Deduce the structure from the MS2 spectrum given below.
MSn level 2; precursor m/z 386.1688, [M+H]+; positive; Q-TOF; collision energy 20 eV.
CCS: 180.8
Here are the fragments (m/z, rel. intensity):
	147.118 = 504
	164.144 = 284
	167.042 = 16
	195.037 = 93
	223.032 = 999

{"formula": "C21H21F2N3O2", "smiles": "Cc1cc(C)c(CCNC(=O)Cn2c(=O)cnc3cc(F)c(F)cc32)c(C)c1"}
